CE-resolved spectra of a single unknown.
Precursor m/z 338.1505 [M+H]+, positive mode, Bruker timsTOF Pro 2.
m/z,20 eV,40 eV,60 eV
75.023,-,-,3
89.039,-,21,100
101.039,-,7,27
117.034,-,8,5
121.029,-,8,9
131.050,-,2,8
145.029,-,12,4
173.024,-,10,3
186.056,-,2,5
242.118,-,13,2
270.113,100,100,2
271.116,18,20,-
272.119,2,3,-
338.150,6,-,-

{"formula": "C19H19N3O3", "smiles": "O=C(c1cc(=O)c2ccccc2o1)N1CCCCC1Cn1cccn1", "name": "2-{2-[(1H-pyrazol-1-yl)methyl]piperidine-1-carbonyl}-4H-chromen-4-one"}
